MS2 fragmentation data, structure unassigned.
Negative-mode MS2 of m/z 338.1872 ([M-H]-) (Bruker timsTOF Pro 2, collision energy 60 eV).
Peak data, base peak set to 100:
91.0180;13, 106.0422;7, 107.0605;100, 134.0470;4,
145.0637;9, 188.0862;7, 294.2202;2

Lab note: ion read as [M-H]-, so M = 338.1872 + 1.0073 = 339.1945 Da.
Mass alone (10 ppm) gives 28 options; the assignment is C20H25N3O2, error -0.6 ppm, RDBE 10.
Main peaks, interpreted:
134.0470 C7H6N2O-, loss of C13H18NO
107.0605 C6H7N2-, loss of C14H17NO2
106.0422 C5H4N3-, loss of C15H20O2
91.0180 C6H3O-, loss of C14H21N3O
Record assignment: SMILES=CC1Cc2c(C(=O)N3CCC(c4ccccc4)CC3)n[nH]c2C(C)O1; formula=C20H25N3O2
Chiral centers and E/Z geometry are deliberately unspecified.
